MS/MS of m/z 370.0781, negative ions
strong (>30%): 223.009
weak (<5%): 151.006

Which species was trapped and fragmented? [M-H]-
Provide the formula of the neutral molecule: C19H18ClN3OS
Top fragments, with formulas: 223.009 C10H8ClN2S-
2D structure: O=C(Cc1csc(Nc2cccc(Cl)c2)n1)NCCc1ccccc1
Instrument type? Orbitrap ID-X
Energy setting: NCE 30
